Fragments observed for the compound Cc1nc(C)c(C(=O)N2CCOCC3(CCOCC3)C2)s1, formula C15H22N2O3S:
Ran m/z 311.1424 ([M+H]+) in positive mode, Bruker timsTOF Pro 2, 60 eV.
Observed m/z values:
70.029: 188 (C3H4NO+), 70.995: 685, 77.039: 186 (C6H5+), 79.054: 157 (C6H7+), 81.070: 169 (C6H9+), 83.049: 39 (C5H7O+), 84.045: 38 (C4H6NO+), 88.039: 39 (C3H6NO2+), 91.055: 92 (C7H7+), 112.022: 999 (C5H6NS+), 114.018: 68, 114.038: 115 (C5H8NS+), 126.037: 58, 127.046: 74, 140.017: 649 (C6H6NOS+), 142.013: 44
Ion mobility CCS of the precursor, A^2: 173.3
